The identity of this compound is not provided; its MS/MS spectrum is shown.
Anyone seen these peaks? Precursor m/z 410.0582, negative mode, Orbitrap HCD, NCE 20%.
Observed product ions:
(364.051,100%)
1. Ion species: [M+HCOO]-
2. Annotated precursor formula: C17H17ClN3O5S-
3. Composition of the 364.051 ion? C16H15ClN3O3S-
4. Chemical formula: C16H16ClN3O3S
5. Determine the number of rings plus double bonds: 10
6. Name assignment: Indapamide
7. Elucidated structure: CC1Cc2ccccc2N1NC(=O)c1ccc(Cl)c(S(N)(=O)=O)c1
